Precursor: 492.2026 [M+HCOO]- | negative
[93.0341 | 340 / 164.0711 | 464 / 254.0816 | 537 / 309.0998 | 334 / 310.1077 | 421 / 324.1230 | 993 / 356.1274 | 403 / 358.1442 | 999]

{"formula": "C27H29NO5", "smiles": "CCOc1ccc(C2C(C(=O)OC)=C(C)NC3=C2C(=O)CC(c2ccc(OC)cc2)C3)cc1", "instrument": "Orbitrap ID-X", "collision_energy": "NCE 60"}
